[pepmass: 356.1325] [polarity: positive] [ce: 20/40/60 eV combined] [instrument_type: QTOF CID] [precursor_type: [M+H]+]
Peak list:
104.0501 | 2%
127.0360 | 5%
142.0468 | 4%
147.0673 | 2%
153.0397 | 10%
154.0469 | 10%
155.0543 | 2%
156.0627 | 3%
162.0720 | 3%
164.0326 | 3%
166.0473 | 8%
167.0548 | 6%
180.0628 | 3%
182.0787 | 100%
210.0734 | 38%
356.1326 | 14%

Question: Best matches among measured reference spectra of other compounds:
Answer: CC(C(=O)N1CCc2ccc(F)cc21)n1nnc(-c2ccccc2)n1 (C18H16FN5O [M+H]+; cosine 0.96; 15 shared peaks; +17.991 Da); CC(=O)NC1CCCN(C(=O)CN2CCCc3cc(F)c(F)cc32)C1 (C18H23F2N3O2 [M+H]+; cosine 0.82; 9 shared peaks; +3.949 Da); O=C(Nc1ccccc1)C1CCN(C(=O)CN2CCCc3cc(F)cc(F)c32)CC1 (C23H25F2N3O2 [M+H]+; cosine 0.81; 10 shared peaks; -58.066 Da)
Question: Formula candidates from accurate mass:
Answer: C18H15F2N5O (+2.1 ppm), C12H22F5NO3S (+3.3 ppm), C15H22ClN5OS (+5.3 ppm), C13H24ClFN3O3P (+6.9 ppm), C18H20F3NOS (+9.7 ppm); 75 CHNOPSFCl formulas within 10 ppm
Question: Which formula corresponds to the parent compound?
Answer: C18H15F2N5O
Question: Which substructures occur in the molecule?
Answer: amide; benzene ring; aryl fluoride
Question: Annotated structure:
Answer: CC(C(=O)N1CCc2c(F)cc(F)cc21)n1nnc(-c2ccccc2)n1
